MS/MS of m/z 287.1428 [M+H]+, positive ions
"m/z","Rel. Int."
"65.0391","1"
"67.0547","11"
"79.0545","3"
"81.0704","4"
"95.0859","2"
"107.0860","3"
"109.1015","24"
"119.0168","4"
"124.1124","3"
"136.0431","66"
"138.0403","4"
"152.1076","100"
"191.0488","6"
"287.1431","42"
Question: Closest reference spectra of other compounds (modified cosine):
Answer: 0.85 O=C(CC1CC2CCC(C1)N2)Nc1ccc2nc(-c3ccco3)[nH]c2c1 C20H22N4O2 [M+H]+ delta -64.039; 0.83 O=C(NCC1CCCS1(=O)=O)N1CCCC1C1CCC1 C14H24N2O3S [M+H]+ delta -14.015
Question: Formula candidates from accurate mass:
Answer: C13H22N2O3S (+1.4 ppm), C11H24F2N2S2 (+2.2 ppm), C13H22F4S (-8.1 ppm); 29 CHNOPSFCl formulas within 10 ppm
Question: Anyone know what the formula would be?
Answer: C13H22N2O3S
Question: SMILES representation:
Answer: O=C(NCCC1=CCCCC1)NC1CCS(=O)(=O)C1
Question: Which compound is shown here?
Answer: 1-[2-(cyclohex-1-en-1-yl)ethyl]-3-(1,1-dioxo-1lambda6-thiolan-3-yl)urea
Question: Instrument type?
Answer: Bruker timsTOF Pro 2
Question: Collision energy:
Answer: 20/40/60 eV combined
Question: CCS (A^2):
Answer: 167.6
